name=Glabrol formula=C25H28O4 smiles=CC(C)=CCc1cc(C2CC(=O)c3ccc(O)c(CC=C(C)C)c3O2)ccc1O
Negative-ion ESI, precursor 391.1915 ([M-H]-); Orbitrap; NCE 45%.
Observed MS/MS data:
S, above 30% of base peak: 187.1118 203.0703 | M, 5-30%: 132.0573 159.0806 221.0808 | W, below 5%: 157.0650
